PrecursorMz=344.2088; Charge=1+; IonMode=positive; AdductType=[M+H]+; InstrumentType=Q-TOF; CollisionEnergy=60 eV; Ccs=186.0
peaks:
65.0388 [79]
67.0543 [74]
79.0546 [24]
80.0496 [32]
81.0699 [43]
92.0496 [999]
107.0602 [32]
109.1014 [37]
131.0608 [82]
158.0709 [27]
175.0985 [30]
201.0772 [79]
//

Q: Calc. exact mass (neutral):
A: 343.2008
Q: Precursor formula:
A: C18H26N5O2+
Q: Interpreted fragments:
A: 201.0772 C10H9N4O+, 92.0496 C6H6N+, 65.0388 C5H5+
Q: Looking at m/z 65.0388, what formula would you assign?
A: C5H5+
Q: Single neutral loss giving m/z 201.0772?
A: C8H17NO
Q: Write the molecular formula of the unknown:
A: C18H25N5O2
Q: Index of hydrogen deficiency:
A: 9
Q: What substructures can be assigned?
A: alcohol, urea, pyridine, pyrazole
Q: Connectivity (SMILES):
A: O=C(NCC1(CCO)CCCC1)Nc1ccn(Cc2ccccn2)n1
